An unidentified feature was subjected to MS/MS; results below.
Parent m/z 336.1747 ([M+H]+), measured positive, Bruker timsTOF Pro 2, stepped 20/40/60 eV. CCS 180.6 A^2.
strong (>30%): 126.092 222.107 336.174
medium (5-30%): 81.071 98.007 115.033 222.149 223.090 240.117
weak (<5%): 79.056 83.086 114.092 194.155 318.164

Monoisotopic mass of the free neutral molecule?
335.1667
What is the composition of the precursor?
C17H26N3O2S+
Peak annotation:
240.117 C11H18N3OS+, 222.107 C11H16N3S+, 126.092 C7H12NO+, 115.033 C4H7N2S+, 98.007 C4H4NS+
m/z 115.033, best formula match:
C4H7N2S+
m/z 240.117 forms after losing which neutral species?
C6H8O
Assigned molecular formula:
C17H25N3O2S
Sum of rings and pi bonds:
7
Detected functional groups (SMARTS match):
amide, thiazole
Give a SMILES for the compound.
O=C(NCc1cscn1)C1CCC(NC(=O)C2CCCC2)CC1
